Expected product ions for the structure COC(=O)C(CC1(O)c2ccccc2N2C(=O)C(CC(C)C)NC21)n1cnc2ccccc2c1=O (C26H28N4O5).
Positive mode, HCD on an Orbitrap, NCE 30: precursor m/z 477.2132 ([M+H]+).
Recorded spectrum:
m/z 285.1601/1.00 (C17H21N2O2+)|147.0550/0.62 (C8H7N2O+)|271.1445/0.31 (C16H19N2O2+)|199.0500/0.25 (C11H7N2O2+)|120.0442/0.24 (C7H6NO+)|243.1491/0.20 (C15H19N2O+)|331.1649/0.17 (C18H23N2O4+)|186.0551/0.16 (C11H8NO2+)|477.2136/0.15 (C26H29N4O5+)|158.0599/0.14 (C10H8NO+)|130.0649/0.13 (C9H8N+)|86.0961/0.10 (C5H12N+)|146.1170/0.05|304.1075/0.05 (C18H14N3O2+)|332.1044/0.05 (C19H14N3O3+)|286.0978/0.04 (C18H12N3O+).
